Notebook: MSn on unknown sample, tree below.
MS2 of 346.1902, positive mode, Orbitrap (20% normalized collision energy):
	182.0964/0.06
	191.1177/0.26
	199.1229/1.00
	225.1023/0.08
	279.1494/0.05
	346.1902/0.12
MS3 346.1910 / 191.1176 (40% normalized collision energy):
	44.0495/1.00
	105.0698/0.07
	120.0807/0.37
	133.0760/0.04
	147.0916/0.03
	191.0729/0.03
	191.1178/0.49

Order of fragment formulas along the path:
C22H24N3O+, minus C11H9N gives C11H15N2O+
Precursor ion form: [M+H]+
Molecular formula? C22H23N3O
Can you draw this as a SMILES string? Cc1ccc(NC(=O)N2CCn3cccc3C2c2ccccc2)cc1C
